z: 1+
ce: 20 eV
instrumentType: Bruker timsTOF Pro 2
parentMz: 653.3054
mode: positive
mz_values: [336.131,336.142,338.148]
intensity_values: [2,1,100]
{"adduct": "[2M+Na]+", "formula": "C17H21N3O3", "fragments": "338.148 C17H21N3NaO3+", "rdbe": "9"}
